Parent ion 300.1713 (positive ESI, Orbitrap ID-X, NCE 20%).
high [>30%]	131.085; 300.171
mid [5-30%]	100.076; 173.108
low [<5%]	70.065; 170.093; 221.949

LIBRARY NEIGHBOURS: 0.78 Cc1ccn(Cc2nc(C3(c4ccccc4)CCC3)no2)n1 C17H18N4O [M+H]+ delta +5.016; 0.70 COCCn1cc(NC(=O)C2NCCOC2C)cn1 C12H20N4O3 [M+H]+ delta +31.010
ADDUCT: [M+H]+
CANDIDATE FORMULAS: C14H22FN3O3 (-1.7 ppm), C8H23FN7O2P (+1.8 ppm), C17H21N3O2 (+2.2 ppm), C15H26NO3P (-3.4 ppm), C16H26ClNO2 (-4.0 ppm); 11 CHNOPSFCl formulas within 5 ppm
FORMULA: C17H21N3O2
FRAGMENTS: 173.108 C11H13N2+, 131.085 C10H11+, 100.076 C5H10NO+
GROUPS: tertiary amine; benzene ring; morpholine
SMILES: c1(Cc2ccc3c(c2)CCC3)noc(C2CN(C)CCO2)n1
